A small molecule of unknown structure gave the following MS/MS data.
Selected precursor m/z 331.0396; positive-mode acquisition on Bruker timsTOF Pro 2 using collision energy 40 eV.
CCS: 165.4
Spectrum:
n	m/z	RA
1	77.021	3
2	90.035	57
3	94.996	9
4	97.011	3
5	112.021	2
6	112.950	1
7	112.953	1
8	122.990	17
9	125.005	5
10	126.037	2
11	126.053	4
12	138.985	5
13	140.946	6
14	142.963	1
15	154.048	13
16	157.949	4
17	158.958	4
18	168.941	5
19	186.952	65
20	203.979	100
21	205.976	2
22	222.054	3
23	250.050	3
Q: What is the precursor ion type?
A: [M+H]+
Q: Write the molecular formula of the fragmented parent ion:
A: C10H14F3N2O3S2+
Q: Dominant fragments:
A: 203.979 C6H6NO3S2+, 186.952 C6H3O3S2+, 154.048 C5H7F3NO+, 140.946 C5HOS2+, 122.990 C6H3OS+
Q: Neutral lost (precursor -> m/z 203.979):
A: C4H8F3N
Q: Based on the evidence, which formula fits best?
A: C10H13F3N2O3S2
Q: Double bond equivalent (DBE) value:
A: 4
Q: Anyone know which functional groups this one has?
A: amide; sulfonamide; thiophene; trifluoromethyl
Q: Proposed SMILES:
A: Cc1cc(S(N)(=O)=O)sc1C(=O)N(C)CCC(F)(F)F
